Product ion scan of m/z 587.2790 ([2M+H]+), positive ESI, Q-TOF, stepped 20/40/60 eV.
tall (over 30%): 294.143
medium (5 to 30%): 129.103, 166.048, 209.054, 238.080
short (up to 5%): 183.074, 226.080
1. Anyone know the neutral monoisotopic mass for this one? 293.1351
2. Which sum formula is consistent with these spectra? C12H18F3N3O2
3. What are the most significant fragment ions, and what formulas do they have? 294.143 C12H19F3N3O2+, 238.080 C8H11F3N3O2+, 166.048 C6H7F3NO+
4. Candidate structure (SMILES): C(F)(F)(F)CN1CC(NC(=O)NCC=C(C)C)CC1=O
